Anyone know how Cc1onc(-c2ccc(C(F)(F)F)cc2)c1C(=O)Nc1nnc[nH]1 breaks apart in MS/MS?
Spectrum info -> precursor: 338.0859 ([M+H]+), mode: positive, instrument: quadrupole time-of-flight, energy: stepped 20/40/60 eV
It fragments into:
         m/z intensidad %   asignación
     85.0510           15      C2H5N4+
    111.0300            4     C3H3N4O+
    134.0410            5
    145.0265           24      C7H4F3+
    184.0374           16     C9H5F3N+
    192.0263            4
    209.0637            4
    212.0320          100   C10H5F3NO+
    228.0627            6   C11H9F3NO+
    254.0419           12  C12H7F3NO2+
    276.0694            2  C12H8F2N5O+
    278.0649            5   C12H7F3N5+
    296.0759            9  C12H9F3N5O+
    318.0797           33 C14H10F2N5O2+
    338.0865           56 C14H11F3N5O2+
Collision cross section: 175.5
